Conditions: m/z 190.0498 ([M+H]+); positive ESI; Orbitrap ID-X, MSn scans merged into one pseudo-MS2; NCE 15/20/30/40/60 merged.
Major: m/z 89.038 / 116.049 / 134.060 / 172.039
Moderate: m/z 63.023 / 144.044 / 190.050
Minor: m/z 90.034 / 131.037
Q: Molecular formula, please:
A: C10H7NO3
Q: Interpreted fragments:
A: 172.039 C10H6NO2+, 144.044 C9H6NO+, 116.049 C8H6N+
Q: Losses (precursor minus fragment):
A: H2O (water) to 172.039, CH2O2 (formic acid (or H2O + CO)) to 144.044
Q: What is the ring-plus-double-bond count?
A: 8
Q: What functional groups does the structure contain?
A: carboxylic acid, phenol, benzene ring, pyridine
Q: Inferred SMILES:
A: O=C(O)c1ccc2cccnc2c1O
Q: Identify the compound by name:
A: 8-hydroxyquinoline-7-carboxylic acid
